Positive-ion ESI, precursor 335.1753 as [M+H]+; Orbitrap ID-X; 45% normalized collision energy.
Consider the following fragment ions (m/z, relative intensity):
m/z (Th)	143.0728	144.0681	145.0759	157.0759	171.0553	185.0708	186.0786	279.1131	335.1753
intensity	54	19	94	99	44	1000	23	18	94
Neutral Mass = 334.1681
Precursor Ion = C21H23N2O2+
Fragments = 185.0708 C11H9N2O+, 171.0553 C10H7N2O+, 157.0759 C10H9N2+, 145.0759 C9H9N2+, 143.0728 C10H9N+
Formula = C21H22N2O2
Rdbe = 12
Groups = amide; benzene ring; pyridine
Name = 2-(4-tert-butylphenoxy)-N-(5-quinolinyl)acetamide
Smiles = CC(C)(C)c1ccc(OCC(=O)Nc2cccc3ncccc23)cc1
